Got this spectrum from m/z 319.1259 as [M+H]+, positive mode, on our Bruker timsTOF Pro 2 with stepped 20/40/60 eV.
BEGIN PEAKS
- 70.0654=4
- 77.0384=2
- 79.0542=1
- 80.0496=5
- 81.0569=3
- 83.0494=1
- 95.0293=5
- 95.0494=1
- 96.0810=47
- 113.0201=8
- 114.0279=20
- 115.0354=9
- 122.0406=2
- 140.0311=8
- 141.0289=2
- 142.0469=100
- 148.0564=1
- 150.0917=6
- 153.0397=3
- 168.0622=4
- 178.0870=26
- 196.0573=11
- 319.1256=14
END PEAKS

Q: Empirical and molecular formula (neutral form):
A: C17H16F2N2O2
Q: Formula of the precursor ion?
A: C17H17F2N2O2+
Q: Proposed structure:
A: C#CCN(C(=O)C1CC(=O)N(c2ccc(F)c(F)c2)C1)C1CC1
